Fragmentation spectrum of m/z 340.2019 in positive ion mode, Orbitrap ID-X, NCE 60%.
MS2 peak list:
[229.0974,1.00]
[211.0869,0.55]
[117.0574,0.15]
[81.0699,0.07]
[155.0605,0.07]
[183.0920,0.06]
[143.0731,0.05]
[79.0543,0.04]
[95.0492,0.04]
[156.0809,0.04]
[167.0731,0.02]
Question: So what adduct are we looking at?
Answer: [M+H]+
Question: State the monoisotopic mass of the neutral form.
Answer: 339.1947
Question: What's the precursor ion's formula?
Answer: C20H26N3O2+
Question: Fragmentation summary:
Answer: 229.0974 C13H13N2O2+; 211.0869 C13H11N2O+; 81.0699 C6H9+
Question: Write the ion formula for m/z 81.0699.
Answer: C6H9+
Question: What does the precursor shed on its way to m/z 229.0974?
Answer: C7H13N
Question: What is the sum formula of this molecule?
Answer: C20H25N3O2
Question: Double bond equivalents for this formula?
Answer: 10
Question: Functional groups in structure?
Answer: amide, alcohol, benzene ring, pyrazole
Question: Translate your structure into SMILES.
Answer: CN(CC1(O)CCCC1)C(=O)c1nn(-c2ccccc2)c2c1CCC2
